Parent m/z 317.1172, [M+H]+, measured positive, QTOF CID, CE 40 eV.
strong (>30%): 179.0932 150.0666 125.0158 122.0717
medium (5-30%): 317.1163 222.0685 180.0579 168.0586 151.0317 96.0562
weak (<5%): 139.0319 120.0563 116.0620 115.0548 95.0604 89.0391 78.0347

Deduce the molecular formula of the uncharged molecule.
C16H17ClN4O
Predicted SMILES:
O=C(C1CCc2nncn2C1)N1CC(c2cccc(Cl)c2)C1
